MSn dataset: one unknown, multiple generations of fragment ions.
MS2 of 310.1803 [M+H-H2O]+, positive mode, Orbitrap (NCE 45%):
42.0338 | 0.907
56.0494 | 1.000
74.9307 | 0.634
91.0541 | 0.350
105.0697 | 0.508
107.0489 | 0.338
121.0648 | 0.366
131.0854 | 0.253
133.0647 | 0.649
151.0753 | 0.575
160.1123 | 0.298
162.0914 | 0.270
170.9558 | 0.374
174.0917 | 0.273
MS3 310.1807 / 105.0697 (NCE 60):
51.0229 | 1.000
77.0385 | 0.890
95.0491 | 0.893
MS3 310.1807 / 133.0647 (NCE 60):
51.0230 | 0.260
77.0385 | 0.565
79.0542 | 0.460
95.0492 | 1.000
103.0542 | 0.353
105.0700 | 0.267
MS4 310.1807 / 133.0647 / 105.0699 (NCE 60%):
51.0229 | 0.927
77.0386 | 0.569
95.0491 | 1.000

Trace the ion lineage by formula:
C20H24NO2+, minus C12H15NO2 gives C8H9+
C20H24NO2+, minus C11H15NO gives C9H9O+, minus CO gives C8H9+
Give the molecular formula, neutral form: C20H25NO3
What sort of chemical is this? Phenylpiperidines
Deduced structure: c1ccc(C2(O)CCN(C(C)C(O)c3ccc(O)cc3)CC2)cc1
So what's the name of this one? Traxoprodil
